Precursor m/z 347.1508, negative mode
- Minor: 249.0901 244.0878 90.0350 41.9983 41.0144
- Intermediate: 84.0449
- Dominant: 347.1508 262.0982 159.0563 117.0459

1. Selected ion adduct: [M-H]-
2. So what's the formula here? C20H20N4O2
3. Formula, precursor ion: C20H19N4O2-
4. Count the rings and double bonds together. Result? 13
5. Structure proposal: O=C(NC(CN1CCCC1=O)c1ccccc1)c1cccc2cn[nH]c12
6. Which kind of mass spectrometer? Orbitrap ID-X, MSn scans merged into one pseudo-MS2
7. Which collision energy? NCE 20/30/40/60 merged
